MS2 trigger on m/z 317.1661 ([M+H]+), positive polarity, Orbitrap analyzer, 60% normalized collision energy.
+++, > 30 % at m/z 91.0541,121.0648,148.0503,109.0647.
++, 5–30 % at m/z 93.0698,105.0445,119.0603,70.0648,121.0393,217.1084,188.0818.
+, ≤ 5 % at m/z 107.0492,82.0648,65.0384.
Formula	C18H21FN2O2
Smiles	COc1ccccc1CN1CCC(COc2ccc(F)cn2)C1
